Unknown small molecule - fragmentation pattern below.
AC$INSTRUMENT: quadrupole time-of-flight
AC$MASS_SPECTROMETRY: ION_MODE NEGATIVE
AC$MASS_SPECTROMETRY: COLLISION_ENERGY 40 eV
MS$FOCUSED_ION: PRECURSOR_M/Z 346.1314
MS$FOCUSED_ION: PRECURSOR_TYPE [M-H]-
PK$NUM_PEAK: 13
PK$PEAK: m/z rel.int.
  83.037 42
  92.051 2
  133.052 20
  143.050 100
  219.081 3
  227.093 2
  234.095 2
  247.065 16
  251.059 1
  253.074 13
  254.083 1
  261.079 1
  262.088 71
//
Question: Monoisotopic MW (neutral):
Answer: 347.1382
Question: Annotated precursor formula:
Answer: C19H16N5O2-
Question: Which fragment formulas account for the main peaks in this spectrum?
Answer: 262.088 C17H12NO2-; 253.074 C13H9N4O2-; 143.050 C10H7O-; 133.052 C6H5N4-; 83.037 C2H3N4-
Question: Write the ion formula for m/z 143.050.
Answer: C10H7O-
Question: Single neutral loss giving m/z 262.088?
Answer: C2H4N4
Question: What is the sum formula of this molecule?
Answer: C19H17N5O2
Question: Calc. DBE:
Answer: 14
Question: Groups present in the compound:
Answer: amide; phenol; benzene ring
Question: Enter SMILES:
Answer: CC1=C(C(=O)Nc2ccccc2)C(c2cccc(O)c2)n2ncnc2N1
